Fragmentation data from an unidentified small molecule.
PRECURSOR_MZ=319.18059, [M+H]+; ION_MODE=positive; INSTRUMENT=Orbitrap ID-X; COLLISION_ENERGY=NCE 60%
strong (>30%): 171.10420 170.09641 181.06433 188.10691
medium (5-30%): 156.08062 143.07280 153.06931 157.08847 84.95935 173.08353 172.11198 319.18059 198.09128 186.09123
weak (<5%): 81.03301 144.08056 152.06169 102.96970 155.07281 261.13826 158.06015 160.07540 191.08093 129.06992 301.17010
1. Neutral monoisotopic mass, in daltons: 318.1732
2. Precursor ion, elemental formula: C21H23N2O+
3. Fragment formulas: 181.06433 C13H9O+, 172.11198 C12H14N+, 171.10420 C12H13N+, 170.09641 C12H12N+, 157.08847 C11H11N+, 156.08062 C11H10N+, 153.06931 C12H9+, 143.07280 C10H9N+
4. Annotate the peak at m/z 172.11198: C12H14N+
5. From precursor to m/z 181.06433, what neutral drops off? C8H14N2
6. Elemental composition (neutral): C21H22N2O
7. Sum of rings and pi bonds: 12
8. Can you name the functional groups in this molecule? amide, benzene ring, pyridine
9. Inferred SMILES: CCc1nc2ccccc2c(C(=O)Nc2c(C)cccc2C)c1C
